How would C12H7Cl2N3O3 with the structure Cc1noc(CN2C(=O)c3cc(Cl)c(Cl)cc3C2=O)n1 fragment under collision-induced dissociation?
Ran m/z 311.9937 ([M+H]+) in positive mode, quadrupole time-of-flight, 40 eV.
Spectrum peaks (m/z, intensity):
{197.9512 | 37; 200.9508 | 40; 227.9622 | 100}
